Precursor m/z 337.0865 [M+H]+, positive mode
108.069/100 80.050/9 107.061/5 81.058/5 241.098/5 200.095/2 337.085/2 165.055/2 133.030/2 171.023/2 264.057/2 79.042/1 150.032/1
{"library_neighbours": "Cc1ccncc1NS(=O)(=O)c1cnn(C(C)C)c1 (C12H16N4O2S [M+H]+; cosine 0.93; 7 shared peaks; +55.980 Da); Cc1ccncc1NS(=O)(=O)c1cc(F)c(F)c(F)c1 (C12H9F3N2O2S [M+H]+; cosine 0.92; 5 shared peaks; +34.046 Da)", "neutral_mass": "336.0780", "formula": "C15H16N2O5S", "fragments": "108.069 C6H8N2+, 107.061 C6H7N2+, 80.050 C5H6N+", "smiles": "COC(=O)c1ccc(S(=O)(=O)Nc2ccncc2C)cc1OC", "instrument": "Bruker timsTOF Pro 2", "collision_energy": "40 eV", "ccs": "184.7"}
